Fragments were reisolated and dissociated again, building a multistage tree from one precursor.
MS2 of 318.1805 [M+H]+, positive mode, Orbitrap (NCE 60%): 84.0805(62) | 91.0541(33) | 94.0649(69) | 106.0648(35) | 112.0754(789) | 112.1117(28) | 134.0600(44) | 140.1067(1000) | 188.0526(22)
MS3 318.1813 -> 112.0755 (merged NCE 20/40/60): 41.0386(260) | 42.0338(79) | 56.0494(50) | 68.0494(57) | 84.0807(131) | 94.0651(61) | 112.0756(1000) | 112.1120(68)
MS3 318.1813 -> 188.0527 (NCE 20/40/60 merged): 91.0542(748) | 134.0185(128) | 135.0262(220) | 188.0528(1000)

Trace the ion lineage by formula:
C17H24N3O3+ -(C11H14N2O2)-> C6H10NO+
Q: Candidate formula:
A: C17H23N3O3
Q: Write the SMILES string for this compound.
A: CNC(=O)c1cccc(NC(=O)C2(N3CCOCC3)CCC2)c1
